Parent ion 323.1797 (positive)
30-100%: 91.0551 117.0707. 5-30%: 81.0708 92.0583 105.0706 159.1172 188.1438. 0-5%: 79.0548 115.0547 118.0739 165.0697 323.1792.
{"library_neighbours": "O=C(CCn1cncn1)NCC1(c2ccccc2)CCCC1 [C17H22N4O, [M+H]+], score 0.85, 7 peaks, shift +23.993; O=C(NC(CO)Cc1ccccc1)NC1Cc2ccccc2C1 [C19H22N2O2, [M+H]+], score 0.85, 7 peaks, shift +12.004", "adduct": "[M+H]+", "neutral_mass": "322.1715", "candidate_formulas": "C17H26N2O2S (+2.9 ppm), C9H23ClN10O (-6.4 ppm), C17H23FN2O3 (+9.8 ppm); 29 CHNOPSFCl formulas within 10 ppm", "formula": "C17H26N2O2S", "fragments": "117.0707 C9H9+, 91.0551 C7H7+, 81.0708 C6H9+", "smiles": "CC1(c2ccccc2)CCC(NCC2CN(S(C)(=O)=O)C2)C1", "name": "N-[(1-methanesulfonylazetidin-3-yl)methyl]-3-methyl-3-phenylcyclopentan-1-amine", "instrument": "Bruker timsTOF Pro 2", "collision_energy": "40 eV", "ccs": "179.7"}
